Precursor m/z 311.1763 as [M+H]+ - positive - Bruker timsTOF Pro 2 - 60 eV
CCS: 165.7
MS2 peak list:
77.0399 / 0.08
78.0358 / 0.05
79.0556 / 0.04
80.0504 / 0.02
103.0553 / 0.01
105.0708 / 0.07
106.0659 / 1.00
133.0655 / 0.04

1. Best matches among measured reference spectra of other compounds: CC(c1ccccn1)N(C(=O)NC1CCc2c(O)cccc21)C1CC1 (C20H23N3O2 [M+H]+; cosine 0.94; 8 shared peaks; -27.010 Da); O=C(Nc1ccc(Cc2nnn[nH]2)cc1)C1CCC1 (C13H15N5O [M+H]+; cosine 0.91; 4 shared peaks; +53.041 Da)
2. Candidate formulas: C14H25F3N2S (-0.1 ppm), C19H22N2O2 (+2.9 ppm), C18H27ClO2 (-3.0 ppm), C13H27ClN2O4 (+10.0 ppm); 25 CHNOPSFCl formulas within 10 ppm
3. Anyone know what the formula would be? C19H22N2O2
4. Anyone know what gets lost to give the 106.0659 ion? C12H15NO2
5. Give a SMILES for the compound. n1ccc(CCN(C)C(=O)CC2CCOc3ccccc32)cc1
6. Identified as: 2-(3,4-dihydro-2H-1-benzopyran-4-yl)-N-methyl-N-[2-(pyridin-4-yl)ethyl]acetamide
